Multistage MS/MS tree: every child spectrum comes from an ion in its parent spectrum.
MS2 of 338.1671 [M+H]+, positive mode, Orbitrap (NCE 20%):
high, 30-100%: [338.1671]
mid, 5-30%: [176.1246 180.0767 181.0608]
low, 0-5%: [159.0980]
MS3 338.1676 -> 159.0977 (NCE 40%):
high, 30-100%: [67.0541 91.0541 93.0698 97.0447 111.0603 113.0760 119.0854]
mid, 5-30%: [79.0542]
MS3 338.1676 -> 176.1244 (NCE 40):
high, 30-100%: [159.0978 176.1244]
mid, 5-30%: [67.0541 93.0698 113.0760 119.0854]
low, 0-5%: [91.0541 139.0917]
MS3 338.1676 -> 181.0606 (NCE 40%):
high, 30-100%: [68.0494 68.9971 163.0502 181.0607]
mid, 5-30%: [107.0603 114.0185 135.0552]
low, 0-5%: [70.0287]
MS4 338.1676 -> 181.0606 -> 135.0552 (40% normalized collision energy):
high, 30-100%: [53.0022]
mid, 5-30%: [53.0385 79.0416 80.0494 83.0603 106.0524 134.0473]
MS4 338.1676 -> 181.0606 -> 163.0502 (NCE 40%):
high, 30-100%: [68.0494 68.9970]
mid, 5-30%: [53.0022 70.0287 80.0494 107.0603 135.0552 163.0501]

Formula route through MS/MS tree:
C17H22F2N3O2+ -(C8H9N3O2)-> C9H13F2+
C17H22F2N3O2+ -(C8H6N2O2)-> C9H16F2N+
Formula	C17H21F2N3O2
Smiles	O=C(c1cnc(C2CC2)[nH]c1=O)N1C2CCC1CC(CC(F)F)C2
